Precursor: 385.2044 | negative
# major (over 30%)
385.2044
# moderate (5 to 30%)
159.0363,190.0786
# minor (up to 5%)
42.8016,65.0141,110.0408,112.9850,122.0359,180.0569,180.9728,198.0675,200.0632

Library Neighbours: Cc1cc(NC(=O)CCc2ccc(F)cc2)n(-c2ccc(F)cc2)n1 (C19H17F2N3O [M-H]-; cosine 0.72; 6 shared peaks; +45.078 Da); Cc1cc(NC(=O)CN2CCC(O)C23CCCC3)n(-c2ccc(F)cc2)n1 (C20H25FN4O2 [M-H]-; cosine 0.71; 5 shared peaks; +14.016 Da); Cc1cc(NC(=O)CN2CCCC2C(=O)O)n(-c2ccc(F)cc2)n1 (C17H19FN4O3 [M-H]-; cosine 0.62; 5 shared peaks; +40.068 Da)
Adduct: [M-H]-
Candidate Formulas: C14H35N4O4PS (0.0 ppm), C21H27FN4O2 (-0.3 ppm), C23H31ClN2O (-2.1 ppm); 32 CHNOPSFCl formulas within 5 ppm
Formula: C21H27FN4O2
Smiles: Cc1cc(NC(=O)CNC2CCCC23CCOCC3)n(-c2ccc(F)cc2)n1
Instrument: Orbitrap ID-X
Collision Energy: merged NCE 20/60
